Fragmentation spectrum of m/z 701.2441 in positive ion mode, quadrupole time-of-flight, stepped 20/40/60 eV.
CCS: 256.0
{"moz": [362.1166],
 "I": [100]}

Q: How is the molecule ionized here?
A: [2M+Na]+
Q: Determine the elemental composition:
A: C20H18FNO3
